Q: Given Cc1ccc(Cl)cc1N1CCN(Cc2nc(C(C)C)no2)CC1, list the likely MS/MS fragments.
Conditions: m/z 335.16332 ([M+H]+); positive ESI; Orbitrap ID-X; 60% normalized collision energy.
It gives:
Medium [5-30%]	42.03375 144.08050 145.08829 152.02593 223.09956
Strong [30-100%]	70.06488 180.05721 208.07597
